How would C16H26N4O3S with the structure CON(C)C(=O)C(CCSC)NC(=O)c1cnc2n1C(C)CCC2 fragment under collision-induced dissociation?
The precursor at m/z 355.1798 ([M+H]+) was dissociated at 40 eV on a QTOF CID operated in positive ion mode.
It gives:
≤ 5 % | 135.092 268.130
5–30 % | 266.133 136.100 206.129 249.135 121.076 219.101
> 30 % | 218.130 163.087
CCS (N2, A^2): 187.7
